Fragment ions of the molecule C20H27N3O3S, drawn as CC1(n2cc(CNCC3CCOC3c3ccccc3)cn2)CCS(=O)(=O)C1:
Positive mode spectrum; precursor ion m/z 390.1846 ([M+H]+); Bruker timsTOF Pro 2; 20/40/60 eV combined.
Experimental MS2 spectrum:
81.0448 93 C4H5N2+
213.0700 100
215.0679 6
242.0962 22
361.1584 4 C19H25N2O3S+
390.1848 9 C20H28N3O3S+
